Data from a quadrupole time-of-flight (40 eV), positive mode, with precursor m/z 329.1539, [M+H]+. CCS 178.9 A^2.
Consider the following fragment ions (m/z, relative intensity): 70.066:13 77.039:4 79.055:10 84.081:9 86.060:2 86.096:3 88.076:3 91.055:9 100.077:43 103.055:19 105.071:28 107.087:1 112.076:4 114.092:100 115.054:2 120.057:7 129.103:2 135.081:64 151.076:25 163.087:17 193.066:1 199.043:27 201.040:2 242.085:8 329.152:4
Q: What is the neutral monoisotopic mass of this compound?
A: 328.1457
Q: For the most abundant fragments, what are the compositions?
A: 199.043 C9H11O3S+, 135.081 C9H11O+, 114.092 C6H12NO+, 105.071 C8H9+, 103.055 C8H7+, 100.077 C5H10NO+, 79.055 C6H7+, 70.066 C4H8N+
Q: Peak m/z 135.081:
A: C9H11O+
Q: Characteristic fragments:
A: 100.077 = methylene-morpholinium; 91.055 = benzyl/tropylium
Q: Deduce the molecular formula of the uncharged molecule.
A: C15H24N2O4S
Q: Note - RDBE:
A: 5
Q: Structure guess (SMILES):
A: CCc1cc(S(=O)(=O)NCCN2CCOCC2)ccc1OC
Q: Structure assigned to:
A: 3-ethyl-4-methoxy-N-[2-(morpholin-4-yl)ethyl]benzene-1-sulfonamide
